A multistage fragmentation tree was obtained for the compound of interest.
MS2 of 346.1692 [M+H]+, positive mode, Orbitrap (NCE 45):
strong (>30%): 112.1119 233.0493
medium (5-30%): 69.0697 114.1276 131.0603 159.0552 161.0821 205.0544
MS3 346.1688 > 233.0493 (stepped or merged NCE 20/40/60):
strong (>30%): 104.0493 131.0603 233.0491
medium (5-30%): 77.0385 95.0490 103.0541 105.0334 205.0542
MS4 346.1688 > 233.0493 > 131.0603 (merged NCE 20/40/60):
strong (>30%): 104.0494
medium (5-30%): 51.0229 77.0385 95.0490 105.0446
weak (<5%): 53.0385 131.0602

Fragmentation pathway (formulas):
C17H24N5OS+ -(C7H15N)-> C10H9N4OS+
{"formula": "C17H23N5OS", "smiles": "CC1CCCC(C)N1C(=O)CSc1nnc(-c2ccccc2)n1N"}
